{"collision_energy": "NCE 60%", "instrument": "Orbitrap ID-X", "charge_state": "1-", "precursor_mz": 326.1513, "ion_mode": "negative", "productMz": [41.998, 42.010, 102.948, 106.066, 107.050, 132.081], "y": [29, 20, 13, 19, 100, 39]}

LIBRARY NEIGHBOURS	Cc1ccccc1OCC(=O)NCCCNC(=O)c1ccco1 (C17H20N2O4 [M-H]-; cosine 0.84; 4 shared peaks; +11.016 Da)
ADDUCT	[M-H]-
FORMULA	C18H21N3O3
FRAGMENTS	132.081 C9H10N-, 107.050 C7H7O-, 106.066 C7H8N-, 41.998 CNO-
SMILES	Cc1ccc(OCC(=O)NCCCNC(=O)c2cccnc2)cc1
NAME	N-[3-(2-p-Tolyloxy-acetylamino)-propyl]-nicotinamide
